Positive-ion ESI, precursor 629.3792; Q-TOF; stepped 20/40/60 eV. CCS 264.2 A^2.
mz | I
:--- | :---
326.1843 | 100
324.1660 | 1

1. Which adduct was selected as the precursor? [2M+Na]+
2. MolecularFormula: C17H25N3O2
3. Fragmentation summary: 326.1843 C17H25N3NaO2+
